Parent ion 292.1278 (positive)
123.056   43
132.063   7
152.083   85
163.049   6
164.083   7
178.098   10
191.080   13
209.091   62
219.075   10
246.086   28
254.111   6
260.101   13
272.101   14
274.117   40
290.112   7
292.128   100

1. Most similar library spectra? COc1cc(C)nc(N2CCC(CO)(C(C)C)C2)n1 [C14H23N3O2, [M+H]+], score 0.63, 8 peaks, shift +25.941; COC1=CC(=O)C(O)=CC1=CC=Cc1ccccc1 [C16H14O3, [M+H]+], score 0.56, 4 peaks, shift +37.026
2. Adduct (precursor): [M+H]+
3. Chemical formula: C12H16F3N3O2
4. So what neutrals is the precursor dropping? H2O (water) to 274.117, CH4O (methanol) to 260.101
5. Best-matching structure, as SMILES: COc1cc(C)nc(N2CCC(O)(C(F)(F)F)CC2)n1
6. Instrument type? Bruker timsTOF Pro 2
7. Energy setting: 40 eV
